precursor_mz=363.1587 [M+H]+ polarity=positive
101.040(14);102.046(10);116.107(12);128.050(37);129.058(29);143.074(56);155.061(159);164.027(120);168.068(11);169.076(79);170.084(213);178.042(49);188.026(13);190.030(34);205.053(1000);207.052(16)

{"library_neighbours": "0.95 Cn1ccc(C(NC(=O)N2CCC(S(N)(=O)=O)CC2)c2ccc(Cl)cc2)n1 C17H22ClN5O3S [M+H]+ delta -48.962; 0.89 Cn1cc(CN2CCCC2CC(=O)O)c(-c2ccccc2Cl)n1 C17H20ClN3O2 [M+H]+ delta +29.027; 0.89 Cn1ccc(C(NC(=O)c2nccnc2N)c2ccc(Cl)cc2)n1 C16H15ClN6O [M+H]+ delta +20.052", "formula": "C18H23ClN4O2", "name": "1-[(4-chlorophenyl)(1-methyl-1H-pyrazol-3-yl)methyl]-3-[(1S,2S)-2-hydroxycyclohexyl]urea", "smiles": "Cn1ccc(C(NC(=O)NC2CCCCC2O)c2ccc(Cl)cc2)n1", "instrument": "Bruker timsTOF Pro 2", "collision_energy": "stepped 20/40/60 eV", "ccs": "271.9"}
